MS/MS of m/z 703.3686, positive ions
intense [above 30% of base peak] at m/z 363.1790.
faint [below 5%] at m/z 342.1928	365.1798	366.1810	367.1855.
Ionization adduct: [2M+Na]+
Anyone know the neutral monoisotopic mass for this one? 340.1899
Top-ranked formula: C19H24N4O2
Formula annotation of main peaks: 363.1790 C19H24N4NaO2+
Instrument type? Bruker timsTOF Pro 2
Collision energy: 20 eV
Collision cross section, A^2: 264.1
